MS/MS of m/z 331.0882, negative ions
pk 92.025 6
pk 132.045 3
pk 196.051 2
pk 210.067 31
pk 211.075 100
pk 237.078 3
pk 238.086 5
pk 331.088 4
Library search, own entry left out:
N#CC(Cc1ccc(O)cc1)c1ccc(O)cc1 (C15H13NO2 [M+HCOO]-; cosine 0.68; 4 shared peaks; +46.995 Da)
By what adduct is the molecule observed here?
[M-H]-
Top-ranked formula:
C15H16N4O3S
Sum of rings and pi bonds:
10
Inferred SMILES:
CCOc1ccc(S(=O)(=O)Nc2cnc3ccnn3c2)cc1C
Instrument:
Orbitrap ID-X
Collision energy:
NCE 45
